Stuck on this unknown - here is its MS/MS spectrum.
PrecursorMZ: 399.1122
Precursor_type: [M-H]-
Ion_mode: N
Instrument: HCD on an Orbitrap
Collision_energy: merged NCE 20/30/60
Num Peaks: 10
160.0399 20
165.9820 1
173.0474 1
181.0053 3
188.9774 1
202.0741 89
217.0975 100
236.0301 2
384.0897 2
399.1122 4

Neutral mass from [M-H]-: 399.1122 + 1.0073 = 400.1195 Da.
Accurate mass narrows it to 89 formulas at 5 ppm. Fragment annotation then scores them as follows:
C16H18F2N4O6 +0.1 ppm, 99%
C21H21ClN2O4 +1.2 ppm, 98%
C10H19F3N10S2 +1.8 ppm, 99%
Explained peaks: C21H21ClN2O4 ties C16H18F2N4O6. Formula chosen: C21H21ClN2O4 (+1.2 ppm, RDBE 12).
Formulas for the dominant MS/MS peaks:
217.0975 C12H13N2O2-, loss of C9H7ClO2
202.0741 C11H10N2O2-, loss of C10H10ClO2
160.0399 C9H6NO2-, loss of C12H14ClNO2
Rough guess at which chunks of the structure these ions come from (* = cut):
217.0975 *N1CCC2(C1)C(=O)Nc1ccc(OC)cc12
202.0741 *Oc1ccc2c(c1)C1(CCN(*)C1)C(=O)N2
160.0399 *C1(*)C(=O)Nc2ccc(OC)cc21
Here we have 1'-[2-(3-CHLORO-4-METHOXYPHENYL)ACETYL]-5-METHOXY-1,2-DIHYDROSPIRO[INDOLE-3,3'-PYRROLIDIN]-2-ONE, C21H21ClN2O4, whose SMILES is COc1ccc2c(c1)C1(CCN(C(=O)Cc3ccc(OC)c(Cl)c3)C1)C(=O)N2.
